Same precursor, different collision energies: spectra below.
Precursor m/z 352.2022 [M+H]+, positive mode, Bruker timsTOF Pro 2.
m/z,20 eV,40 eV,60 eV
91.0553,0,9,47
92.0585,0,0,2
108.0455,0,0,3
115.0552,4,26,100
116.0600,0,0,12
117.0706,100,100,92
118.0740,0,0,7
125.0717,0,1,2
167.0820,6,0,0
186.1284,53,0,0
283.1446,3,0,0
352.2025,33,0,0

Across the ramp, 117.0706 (C9H9+) is the base peak at the low end and 115.0552 (C9H7+) at the high end.
FRAGMENTS: 186.1284 C13H16N+, 117.0706 C9H9+, 115.0552 C9H7+, 91.0553 C7H7+
FORMULA: C21H25N3O2
SMILES: CC(=O)NCc1cc(OC2CCN(CC=Cc3ccccc3)C2)ccn1
